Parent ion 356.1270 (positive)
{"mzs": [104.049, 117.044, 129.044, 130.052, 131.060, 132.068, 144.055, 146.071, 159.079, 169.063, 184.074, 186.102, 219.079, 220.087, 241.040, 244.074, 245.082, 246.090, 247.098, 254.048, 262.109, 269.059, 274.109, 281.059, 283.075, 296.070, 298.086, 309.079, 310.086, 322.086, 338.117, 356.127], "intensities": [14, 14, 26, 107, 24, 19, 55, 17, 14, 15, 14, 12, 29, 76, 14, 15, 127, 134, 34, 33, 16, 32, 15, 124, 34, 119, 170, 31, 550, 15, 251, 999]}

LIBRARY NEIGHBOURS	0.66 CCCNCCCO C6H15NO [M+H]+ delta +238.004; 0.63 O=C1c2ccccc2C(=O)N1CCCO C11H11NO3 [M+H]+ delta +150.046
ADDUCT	[M+H]+
NEUTRAL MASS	355.1200
FORMULA	C18H18ClN5O
NEUTRAL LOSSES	H2O (water) to 338.117
SMILES	OCCCNc1cc(-c2ccnc(Nc3cccc(Cl)c3)n2)ccn1
INSTRUMENT	Orbitrap ID-X, MSn scans merged into one pseudo-MS2
COLLISION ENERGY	merged NCE 20/40/45/60
